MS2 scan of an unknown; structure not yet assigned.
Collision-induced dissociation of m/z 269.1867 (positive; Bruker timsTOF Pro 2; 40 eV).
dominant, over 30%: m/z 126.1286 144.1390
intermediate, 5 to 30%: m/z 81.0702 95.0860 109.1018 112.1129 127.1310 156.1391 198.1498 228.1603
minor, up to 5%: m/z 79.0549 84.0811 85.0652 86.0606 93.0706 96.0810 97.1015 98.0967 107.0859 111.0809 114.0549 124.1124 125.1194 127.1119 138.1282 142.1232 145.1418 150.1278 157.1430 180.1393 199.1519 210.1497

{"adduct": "[M+H]+", "formula": "C14H24N2O3", "rdbe": "4", "smiles": "CCCC1(CO)CCN(C(=O)C2CN(C(C)=O)C2)C1", "name": "1-{3-[3-(hydroxymethyl)-3-propylpyrrolidine-1-carbonyl]azetidin-1-yl}ethan-1-one"}
